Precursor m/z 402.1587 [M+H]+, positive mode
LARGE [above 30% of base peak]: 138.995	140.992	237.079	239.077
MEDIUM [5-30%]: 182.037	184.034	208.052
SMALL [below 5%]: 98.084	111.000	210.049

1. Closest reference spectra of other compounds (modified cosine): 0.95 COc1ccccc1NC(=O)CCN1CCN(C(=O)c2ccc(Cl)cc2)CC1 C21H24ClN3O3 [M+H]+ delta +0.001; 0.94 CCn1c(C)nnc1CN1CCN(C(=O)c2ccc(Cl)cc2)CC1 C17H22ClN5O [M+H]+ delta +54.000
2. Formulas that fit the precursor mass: C13H26Cl2FN7O2 (+1.3 ppm), C21H24ClN3O3 (+2.0 ppm), C13H29Cl2N7OS (-4.3 ppm), C16H30ClFNO5P (-5.0 ppm), C14H21ClFN9O2 (+5.8 ppm); 119 CHNOPSFCl formulas within 10 ppm
3. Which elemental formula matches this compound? C21H24ClN3O3
4. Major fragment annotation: 237.079 C12H14ClN2O+; 208.052 C11H11ClNO+; 182.037 C9H9ClNO+; 138.995 C7H4ClO+; 98.084 C5H10N2+
5. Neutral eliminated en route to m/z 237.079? C9H11NO2
6. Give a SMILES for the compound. COc1ccccc1NC(=O)CCN1CCN(C(=O)c2ccccc2Cl)CC1
7. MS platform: Bruker timsTOF Pro 2
8. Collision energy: 40 eV
9. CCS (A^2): 205.7
